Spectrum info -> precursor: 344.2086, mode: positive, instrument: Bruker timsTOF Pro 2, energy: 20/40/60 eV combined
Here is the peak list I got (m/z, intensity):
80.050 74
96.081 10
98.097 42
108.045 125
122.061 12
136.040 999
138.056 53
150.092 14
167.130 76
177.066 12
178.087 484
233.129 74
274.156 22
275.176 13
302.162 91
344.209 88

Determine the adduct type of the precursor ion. [M+H]+
So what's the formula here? C18H25N5O2
Compound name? 6-methyl-2-propoxy-3-{3-[(1H-1,2,3-triazol-1-yl)methyl]piperidine-1-carbonyl}pyridine
Write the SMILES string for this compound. CCCOc1nc(C)ccc1C(=O)N1CCCC(Cn2ccnn2)C1
